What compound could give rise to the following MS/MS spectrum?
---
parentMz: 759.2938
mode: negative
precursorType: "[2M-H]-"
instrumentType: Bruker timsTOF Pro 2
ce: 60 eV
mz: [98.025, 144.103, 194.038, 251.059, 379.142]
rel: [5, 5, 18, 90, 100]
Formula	C19H25ClN2O4
Smiles	CCC(CC)(CNC(=O)C1CC(=O)N(C)C1c1cccc(Cl)c1)C(=O)O
